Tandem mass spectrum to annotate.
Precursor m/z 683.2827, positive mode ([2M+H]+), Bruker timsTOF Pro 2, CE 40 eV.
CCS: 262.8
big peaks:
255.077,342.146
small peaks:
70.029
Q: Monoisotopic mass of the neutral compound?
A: 341.1376
Q: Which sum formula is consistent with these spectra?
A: C18H19N3O4
Q: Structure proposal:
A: C(=O)(Nc1cccc(C(=O)N2CCOCC2)c1C)c1ccc(O)nc1
